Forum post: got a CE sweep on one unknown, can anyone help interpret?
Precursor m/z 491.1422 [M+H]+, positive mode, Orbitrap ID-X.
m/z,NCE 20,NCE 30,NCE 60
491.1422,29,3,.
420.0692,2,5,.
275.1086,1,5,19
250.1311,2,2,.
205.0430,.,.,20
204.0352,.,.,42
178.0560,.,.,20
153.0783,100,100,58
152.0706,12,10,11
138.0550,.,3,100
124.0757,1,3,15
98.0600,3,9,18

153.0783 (C8H11NO2+) rules the low-energy spectrum, and 138.0550 (C7H8NO2+) rules the high-energy one.
Fragments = 205.0430 C10H9N2OS+, 178.0560 C9H10N2S+, 153.0783 C8H11NO2+, 152.0706 C8H10NO2+, 138.0550 C7H8NO2+, 124.0757 C7H10NO+, 98.0600 C5H8NO+
Formula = C22H26N4O5S2
Smiles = COc1ccc(NS(=O)(=O)c2cc(-c3nc(C)c(C(=O)N4CCCC4)s3)n(C)c2)c(OC)c1
